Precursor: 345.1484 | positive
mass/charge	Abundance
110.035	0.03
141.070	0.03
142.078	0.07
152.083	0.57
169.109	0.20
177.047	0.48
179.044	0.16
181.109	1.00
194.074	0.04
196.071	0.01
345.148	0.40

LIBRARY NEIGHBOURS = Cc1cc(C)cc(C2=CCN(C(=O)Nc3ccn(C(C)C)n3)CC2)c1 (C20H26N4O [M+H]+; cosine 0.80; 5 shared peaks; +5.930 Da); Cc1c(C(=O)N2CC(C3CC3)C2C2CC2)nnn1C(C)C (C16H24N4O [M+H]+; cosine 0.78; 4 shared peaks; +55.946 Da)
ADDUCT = [M+H]+
NEUTRAL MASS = 344.1404
CANDIDATE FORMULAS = C18H21ClN4O (+2.1 ppm), C13H29O6PS (-3.3 ppm), C18H29ClS2 (+3.5 ppm), C16H25O6P (+6.5 ppm), C21H19F3O (+6.8 ppm); 70 CHNOPSFCl formulas within 10 ppm
FORMULA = C18H21ClN4O
FRAGMENTS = 194.074 C11H13ClN+; 181.109 C8H13N4O+; 177.047 C11H10Cl+; 169.109 C7H13N4O+; 152.083 C7H10N3O+; 142.078 C11H10+; 110.035 C4H4N3O+
RDBE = 10
GROUPS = urea; benzene ring; pyrazole; aryl chloride
SMILES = CC(C)n1ccc(NC(=O)N2CC=C(c3cccc(Cl)c3)CC2)n1
INSTRUMENT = Bruker timsTOF Pro 2
COLLISION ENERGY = 20 eV
CCS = 192.7
